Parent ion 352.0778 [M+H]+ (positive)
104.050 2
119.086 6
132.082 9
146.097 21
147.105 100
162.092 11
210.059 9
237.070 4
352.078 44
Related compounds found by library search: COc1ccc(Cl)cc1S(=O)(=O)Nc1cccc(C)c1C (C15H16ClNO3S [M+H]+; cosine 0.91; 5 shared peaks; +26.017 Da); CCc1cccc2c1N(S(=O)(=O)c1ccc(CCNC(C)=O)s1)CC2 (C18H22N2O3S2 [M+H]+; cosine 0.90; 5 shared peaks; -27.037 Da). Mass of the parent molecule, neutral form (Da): 351.0696. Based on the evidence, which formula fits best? C17H18ClNO3S. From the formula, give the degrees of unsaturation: 9. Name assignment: 1-(5-chloro-2-methoxybenzenesulfonyl)-2-methyl-1,2,3,4-tetrahydroquinoline. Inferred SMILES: c1(OC)ccc(Cl)cc1S(=O)(=O)N1c2ccccc2CCC1C. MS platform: Bruker timsTOF Pro 2. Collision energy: 20 eV. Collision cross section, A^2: 174.9.
